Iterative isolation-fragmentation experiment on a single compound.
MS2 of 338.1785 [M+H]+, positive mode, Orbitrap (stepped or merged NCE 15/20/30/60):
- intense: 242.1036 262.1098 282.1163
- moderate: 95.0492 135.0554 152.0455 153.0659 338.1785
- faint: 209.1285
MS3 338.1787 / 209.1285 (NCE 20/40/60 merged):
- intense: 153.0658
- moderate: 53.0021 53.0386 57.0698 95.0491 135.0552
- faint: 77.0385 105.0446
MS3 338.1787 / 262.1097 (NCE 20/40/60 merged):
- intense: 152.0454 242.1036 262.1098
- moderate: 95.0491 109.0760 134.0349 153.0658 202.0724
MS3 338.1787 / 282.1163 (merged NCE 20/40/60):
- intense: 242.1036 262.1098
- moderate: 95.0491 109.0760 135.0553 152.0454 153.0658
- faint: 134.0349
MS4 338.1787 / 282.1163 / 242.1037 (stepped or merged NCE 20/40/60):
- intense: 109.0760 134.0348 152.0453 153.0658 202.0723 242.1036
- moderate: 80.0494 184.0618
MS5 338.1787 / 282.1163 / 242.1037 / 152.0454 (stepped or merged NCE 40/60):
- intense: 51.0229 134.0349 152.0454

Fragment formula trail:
C16H22F2N5O+, minus C4H9F gives C12H13FN5O+
C16H22F2N5O+, minus C4H8 gives C12H14F2N5O+, minus F2H2 gives C12H12N5O+
What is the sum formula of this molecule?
C16H21F2N5O
Canonical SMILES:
Cc1[nH]nc(C(F)F)c1NC(=O)c1cc(C2CC2)n(C(C)(C)C)n1
